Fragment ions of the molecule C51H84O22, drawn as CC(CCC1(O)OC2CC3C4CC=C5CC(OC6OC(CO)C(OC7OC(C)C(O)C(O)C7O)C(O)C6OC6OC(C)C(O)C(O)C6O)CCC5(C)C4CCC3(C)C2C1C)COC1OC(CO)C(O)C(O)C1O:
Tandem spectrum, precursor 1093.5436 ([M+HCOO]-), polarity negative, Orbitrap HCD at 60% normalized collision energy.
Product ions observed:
ABUNDANT [over 30%]:
59.0134, 71.0134, 73.0291, 85.0291, 89.0240, 101.0240, 113.0241
LESS ABUNDANT [5 to 30%]:
87.0083
